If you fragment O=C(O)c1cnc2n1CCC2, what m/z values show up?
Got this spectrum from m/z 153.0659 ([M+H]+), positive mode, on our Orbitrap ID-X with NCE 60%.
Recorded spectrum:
[41.0384,9] = C3H5+|[42.0337,10]|[52.0179,18]|[53.0383,53]|[54.0336,23]|[68.0491,12]|[69.0444,16] = C3H5N2+|[79.0287,12] = C4H3N2+|[80.0491,100]|[81.0444,71] = C4H5N2+|[92.0492,17] = C6H6N+|[107.0601,56] = C6H7N2+|[109.0757,62] = C6H9N2+|[125.0343,41] = C5H5N2O2+|[135.0551,11] = C7H7N2O+|[153.0657,70] = C7H9N2O2+
